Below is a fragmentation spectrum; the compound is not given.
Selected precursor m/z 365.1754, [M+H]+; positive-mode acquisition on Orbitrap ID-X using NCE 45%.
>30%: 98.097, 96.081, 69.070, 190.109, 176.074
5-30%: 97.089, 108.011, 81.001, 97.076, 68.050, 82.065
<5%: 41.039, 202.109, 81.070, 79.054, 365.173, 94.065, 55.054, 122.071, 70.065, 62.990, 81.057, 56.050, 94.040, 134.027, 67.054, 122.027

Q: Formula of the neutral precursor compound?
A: C16H24N6O2S
Q: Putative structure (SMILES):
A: Cc1cc(C)n(-c2ccnc(NC3CCN(S(C)(=O)=O)CC3C)n2)n1
